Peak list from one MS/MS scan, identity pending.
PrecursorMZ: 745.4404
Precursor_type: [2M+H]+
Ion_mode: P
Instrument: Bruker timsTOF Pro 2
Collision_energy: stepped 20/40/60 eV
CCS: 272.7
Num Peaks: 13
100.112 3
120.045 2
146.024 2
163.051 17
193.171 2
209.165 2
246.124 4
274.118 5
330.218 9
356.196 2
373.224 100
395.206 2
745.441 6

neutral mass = 372.2161
precursor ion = C40H57N8O6+
formula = C20H28N4O3
smiles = CC1CCCN(C(=O)C2CCN(C(=O)c3cccc(NC(N)=O)c3)CC2)C1
name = {3-[4-(3-methylpiperidine-1-carbonyl)piperidine-1-carbonyl]phenyl}urea
